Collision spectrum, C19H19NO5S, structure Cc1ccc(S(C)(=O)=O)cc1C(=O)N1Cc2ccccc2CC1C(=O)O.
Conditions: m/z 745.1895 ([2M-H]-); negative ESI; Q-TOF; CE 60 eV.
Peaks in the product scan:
Ion m/z  I  annotation
130.066  4  C9H8N-
158.061  11  C10H8NO-
169.033  28  C8H9O2S-
312.070  10  C17H14NO3S-
326.084  13  C18H16NO3S-
328.101  100  C18H18NO3S-
372.090  22  C19H18NO5S-
